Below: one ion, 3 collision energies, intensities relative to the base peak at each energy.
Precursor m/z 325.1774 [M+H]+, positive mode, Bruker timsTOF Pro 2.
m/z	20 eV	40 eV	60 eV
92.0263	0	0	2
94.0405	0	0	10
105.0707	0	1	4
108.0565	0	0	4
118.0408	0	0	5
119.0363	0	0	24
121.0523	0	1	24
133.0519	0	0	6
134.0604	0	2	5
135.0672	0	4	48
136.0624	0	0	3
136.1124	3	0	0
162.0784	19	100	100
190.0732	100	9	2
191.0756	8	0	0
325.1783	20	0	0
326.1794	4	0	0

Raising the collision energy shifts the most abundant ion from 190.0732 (C8H8N5O+) to 162.0784 (C7H8N5+).
1. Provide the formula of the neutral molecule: C17H20N6O
2. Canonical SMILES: C(Cc1ccccc1)N(C)C(=O)CN(C)c1ncnc2nc[nH]c12
